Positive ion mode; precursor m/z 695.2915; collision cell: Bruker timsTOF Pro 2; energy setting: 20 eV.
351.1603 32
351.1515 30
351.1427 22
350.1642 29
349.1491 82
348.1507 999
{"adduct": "[2M+H]+", "neutral_mass": "347.1416", "formula": "C16H21N5O2S", "rdbe": "9"}
